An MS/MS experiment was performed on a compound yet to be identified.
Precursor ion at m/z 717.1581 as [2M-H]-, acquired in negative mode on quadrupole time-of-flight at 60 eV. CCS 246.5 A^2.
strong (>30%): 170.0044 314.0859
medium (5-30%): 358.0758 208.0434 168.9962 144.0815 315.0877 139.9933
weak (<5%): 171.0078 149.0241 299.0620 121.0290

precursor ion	C36H33N2O10S2-
fragments	358.0758 C18H16NO5S-, 314.0859 C17H16NO3S-, 170.0044 C7H6O3S-
formula	C18H17NO5S
groups	carboxylic acid; methoxy; aniline nitrogen; sulfonamide; benzene ring
smiles	COc1cc(C(=O)O)ccc1S(=O)(=O)N1CC2(CC2)c2ccccc21
